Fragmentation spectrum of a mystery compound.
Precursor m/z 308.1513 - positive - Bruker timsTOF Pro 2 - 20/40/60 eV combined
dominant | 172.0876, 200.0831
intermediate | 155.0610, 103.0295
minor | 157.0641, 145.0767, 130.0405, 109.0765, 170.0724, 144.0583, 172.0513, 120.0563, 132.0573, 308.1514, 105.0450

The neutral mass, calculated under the [M+H]+ assumption, is 308.1513 - 1.0073 = 307.1440 Da.
The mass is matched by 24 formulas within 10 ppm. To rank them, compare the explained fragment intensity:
C15H22N3O2P -3.1 ppm, 100%
C14H18FN5O2 -1.4 ppm, 99%
C17H17N5O +2.3 ppm, 99%
C14H21N5OS -8.7 ppm, 99%
Tie-break: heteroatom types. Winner C17H17N5O (+2.3 ppm, RDBE 12); runner-up C15H22N3O2P needs more element kinds.
Explaining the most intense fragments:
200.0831 C11H10N3O+, loss of C6H8N2
172.0876 C10H10N3+, loss of C7H8N2O
155.0610 C10H7N2+, loss of C7H11N3O
145.0767 C9H9N2+, loss of C8H9N3O
130.0405 C7H4N3+, loss of C10H14N2O
103.0295 C6H3N2+, loss of C11H15N3O
Fragments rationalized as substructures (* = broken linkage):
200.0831 *C(=O)C1CCCN1c1ncccc1C#N
172.0876 *C1CCCN1c1ncccc1C#N
145.0767 *c1cccnc1N1CCCC1*
130.0405 *CN(*)c1ncccc1C#N
It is (2S)-1-(3-cyanopyridin-2-yl)-N-(6-methylpyridin-2-yl)pyrrolidine-2-carboxamide, C17H17N5O; SMILES string Cc1cccc(NC(=O)C2CCCN2c2ncccc2C#N)n1.
